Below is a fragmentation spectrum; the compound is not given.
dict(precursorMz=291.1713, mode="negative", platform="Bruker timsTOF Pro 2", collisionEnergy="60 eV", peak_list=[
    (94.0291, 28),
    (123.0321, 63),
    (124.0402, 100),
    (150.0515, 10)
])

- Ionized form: [M-H]-
- Which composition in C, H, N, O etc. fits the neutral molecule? C16H24N2O3
- Structural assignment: COC(=O)c1cc(C(=O)N2CC(C(C)C)C2C(C)C)c[nH]1
- Name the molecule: methyl 4-[2,3-bis(propan-2-yl)azetidine-1-carbonyl]-1H-pyrrole-2-carboxylate
